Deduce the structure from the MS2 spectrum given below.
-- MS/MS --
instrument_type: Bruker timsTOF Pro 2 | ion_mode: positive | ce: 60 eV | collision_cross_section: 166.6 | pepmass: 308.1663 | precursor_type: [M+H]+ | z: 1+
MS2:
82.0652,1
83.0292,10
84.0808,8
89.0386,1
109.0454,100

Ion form [M+H]+; neutral M computed as 308.1663 - 1.0073 = 307.1590.
Formula: C17H22FNO3, +2.1 ppm, RDBE 7 (one of 21 candidates at 10 ppm).
So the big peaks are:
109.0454 C7H6F+, loss of C10H17NO3; fluorobenzyl
84.0808 C5H10N+, loss of C12H13FO3
Substructures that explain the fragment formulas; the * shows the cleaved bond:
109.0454 *Cc1ccccc1F
84.0808 *N1CCC(*)(C)C1
The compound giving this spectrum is 1-[4-(2-fluorophenyl)-2-methylbutanoyl]-3-methylpyrrolidine-3-carboxylic acid, C17H22FNO3, SMILES c1ccc(CCC(C)C(=O)N2CCC(C)(C(=O)O)C2)c(F)c1.
